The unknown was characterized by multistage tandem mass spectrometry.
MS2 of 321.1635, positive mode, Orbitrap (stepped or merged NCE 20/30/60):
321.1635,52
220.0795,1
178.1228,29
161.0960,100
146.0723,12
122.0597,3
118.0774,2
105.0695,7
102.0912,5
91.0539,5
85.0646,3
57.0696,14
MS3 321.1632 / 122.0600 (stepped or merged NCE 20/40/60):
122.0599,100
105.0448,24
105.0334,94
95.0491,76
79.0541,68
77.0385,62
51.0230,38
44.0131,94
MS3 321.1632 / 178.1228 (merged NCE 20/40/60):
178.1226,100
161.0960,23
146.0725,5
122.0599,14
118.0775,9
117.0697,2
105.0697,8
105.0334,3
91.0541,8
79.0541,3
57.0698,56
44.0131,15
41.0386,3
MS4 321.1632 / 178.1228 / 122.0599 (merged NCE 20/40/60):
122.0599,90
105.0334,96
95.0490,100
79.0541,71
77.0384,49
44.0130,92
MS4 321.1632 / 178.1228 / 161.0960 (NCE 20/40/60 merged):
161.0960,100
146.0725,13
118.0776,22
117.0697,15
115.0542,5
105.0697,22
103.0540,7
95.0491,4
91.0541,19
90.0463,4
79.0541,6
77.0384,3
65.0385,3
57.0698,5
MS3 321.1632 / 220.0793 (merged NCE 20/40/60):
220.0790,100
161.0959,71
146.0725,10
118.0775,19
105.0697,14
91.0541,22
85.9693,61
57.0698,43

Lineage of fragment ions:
C17H25N2O2S+, minus C10H17NOS gives C7H8NO+
C17H25N2O2S+, minus C6H9NOS gives C11H16NO+, minus C4H8 gives C7H8NO+
C17H25N2O2S+, minus C6H9NOS gives C11H16NO+, minus H3N gives C11H13O+
C17H25N2O2S+, minus C5H11NO gives C12H14NOS+
Ionization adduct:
[M+H]+
State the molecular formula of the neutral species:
C17H24N2O2S
Suggested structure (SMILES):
CC(C)(C)c1ccc(C(=O)NC(=S)NCC2CCCO2)cc1
Exam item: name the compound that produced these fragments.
4-tert-butyl-N-{[(tetrahydro-2-furanylmethyl)amino]carbonothioyl}benzamide
